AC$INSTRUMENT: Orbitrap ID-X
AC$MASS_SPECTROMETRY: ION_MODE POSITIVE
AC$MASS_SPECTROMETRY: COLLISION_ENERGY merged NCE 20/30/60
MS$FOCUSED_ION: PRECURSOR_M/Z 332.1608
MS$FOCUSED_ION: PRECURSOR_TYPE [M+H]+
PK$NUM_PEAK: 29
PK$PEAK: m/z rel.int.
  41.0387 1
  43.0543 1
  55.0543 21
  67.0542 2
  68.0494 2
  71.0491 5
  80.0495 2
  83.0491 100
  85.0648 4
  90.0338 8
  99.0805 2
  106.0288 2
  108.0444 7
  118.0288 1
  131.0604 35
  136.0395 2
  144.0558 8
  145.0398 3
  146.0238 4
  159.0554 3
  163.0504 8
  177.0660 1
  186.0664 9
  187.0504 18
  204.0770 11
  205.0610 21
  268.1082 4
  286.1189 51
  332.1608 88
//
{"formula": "C17H21N3O4", "smiles": "C1CC(NC(=O)c2cccn3c(=O)cc(C)nc23)C(OCC)CO1"}
